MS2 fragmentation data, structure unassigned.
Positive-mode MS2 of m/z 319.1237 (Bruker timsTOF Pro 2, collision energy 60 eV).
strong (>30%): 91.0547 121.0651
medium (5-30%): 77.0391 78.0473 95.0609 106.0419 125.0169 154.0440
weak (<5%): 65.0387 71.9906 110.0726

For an [M+H]+ ion, the uncharged species has mass 319.1237 - 1.0073 = 318.1164 Da.
Accurate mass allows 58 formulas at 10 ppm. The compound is C15H18N4O2S (+4.3 ppm, 9 rings plus double bonds).
Identify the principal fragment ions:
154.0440 C6H8N3S+, loss of C9H11NO2
125.0169 C5H5N2S+, loss of C10H14N2O2
121.0651 C8H9O+, loss of C7H10N4OS
91.0547 C7H7+, loss of C8H12N4O2S; benzyl/tropylium
78.0473 C6H6+, loss of C9H13N4O2S
77.0391 C6H5+, loss of C9H14N4O2S; phenyl
71.9906 C2H2NS+, loss of C13H17N3O2
Fragment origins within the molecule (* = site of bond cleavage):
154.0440 *CSc1nnc(C2CC2)[nH]1
121.0651 *Cc1cccc(OC)c1
91.0547 *Cc1cccc(*)c1
78.0473 *c1cccc(*)c1
The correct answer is 2-[(5-cyclopropyl-4H-1,2,4-triazol-3-yl)sulfanyl]-N-[(3-methoxyphenyl)methyl]acetamide, C15H18N4O2S, SMILES COc1cccc(CNC(=O)CSc2nnc(C3CC3)[nH]2)c1.
